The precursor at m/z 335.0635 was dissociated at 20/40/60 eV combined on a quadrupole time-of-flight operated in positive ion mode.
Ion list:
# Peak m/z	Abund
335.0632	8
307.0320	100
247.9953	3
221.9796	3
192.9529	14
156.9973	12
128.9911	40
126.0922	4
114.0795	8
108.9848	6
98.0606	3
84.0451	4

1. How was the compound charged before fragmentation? [M+H]+
2. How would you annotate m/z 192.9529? C6H3ClFO2S+
3. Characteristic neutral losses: C2H4 (ethylene) to 307.0320
4. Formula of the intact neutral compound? C13H16ClFN2O3S
5. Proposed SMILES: O=S(=O)(c1cc(F)ccc1Cl)N1CC(NC2CCOC2)C1
